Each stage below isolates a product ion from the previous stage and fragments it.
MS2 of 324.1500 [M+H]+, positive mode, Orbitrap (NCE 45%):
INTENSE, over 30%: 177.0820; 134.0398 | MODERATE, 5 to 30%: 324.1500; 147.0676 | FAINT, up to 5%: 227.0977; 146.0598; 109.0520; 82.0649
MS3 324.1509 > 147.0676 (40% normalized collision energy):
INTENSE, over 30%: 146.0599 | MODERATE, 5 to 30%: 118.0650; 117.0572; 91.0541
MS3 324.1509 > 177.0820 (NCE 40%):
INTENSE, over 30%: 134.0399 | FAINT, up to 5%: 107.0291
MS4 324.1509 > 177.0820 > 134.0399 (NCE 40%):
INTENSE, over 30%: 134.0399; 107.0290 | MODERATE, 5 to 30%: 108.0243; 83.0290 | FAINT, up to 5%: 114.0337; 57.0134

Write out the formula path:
C19H19FN3O+ -(C10H10FN2)-> C9H9NO+
C19H19FN3O+ -(C9H9NO)-> C10H10FN2+ -(C2H5N)-> C8H5FN+
{"formula": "C19H18FN3O", "smiles": "N#Cc1ccc(CN2CC3CC(C2)c2cccc(=O)n2C3)c(F)c1"}
